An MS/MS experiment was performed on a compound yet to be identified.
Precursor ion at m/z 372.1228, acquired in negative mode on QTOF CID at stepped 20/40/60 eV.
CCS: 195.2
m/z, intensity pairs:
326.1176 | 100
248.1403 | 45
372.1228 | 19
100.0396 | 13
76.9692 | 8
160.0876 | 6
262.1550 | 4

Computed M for [M+HCOO]-: 372.1228 - 44.9982 = 327.1246
Against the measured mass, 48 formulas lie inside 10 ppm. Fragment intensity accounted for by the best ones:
C15H22FN3S2 +2.1 ppm, 100%
C14H21N3O4S -2.1 ppm, 100%
C16H22ClNO4 +2.6 ppm, 100%
C15H17N7S -6.2 ppm, 100%
C16H23Cl2N3 -7.0 ppm, 100%
Both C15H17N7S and C14H21N3O4S rationalize the MS/MS pattern to the same extent, and the correct formula is C14H21N3O4S (-2.1 ppm, RDBE 6).
Formulas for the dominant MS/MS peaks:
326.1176 C14H20N3O4S-, loss of formic acid from the adduct (CH2O2)
248.1403 C13H18N3O2-, loss of C2H4O4S
160.0876 C9H10N3-, loss of C6H12O6S
100.0396 C4H6NO2-, loss of C11H16N2O4S
76.9692 CHO2S-, loss of C14H21N3O4
The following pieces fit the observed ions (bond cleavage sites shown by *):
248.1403 *N(C)c1cccc(CNC(=O)NC2(C)COC2)c1
100.0396 *C(=O)NC1(*)COC1
76.9692 *S(C)(=O)=O
Spectrum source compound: CN(c1cccc(CNC(=O)NC2(C)COC2)c1)S(C)(=O)=O, C14H21N3O4S.
